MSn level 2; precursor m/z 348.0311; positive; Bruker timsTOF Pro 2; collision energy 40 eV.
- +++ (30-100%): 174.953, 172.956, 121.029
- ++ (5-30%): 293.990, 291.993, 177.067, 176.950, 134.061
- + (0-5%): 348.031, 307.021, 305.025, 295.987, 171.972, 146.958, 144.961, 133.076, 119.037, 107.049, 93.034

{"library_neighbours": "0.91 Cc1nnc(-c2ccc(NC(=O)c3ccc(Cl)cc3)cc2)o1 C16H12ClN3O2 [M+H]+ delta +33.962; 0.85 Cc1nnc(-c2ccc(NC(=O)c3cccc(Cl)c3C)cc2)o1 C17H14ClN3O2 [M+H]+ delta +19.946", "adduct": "[M+H]+", "neutral_mass": "347.0228", "formula": "C16H11Cl2N3O2", "rdbe": "12", "smiles": "Cc1nnc(-c2ccc(NC(=O)c3ccc(Cl)cc3Cl)cc2)o1"}
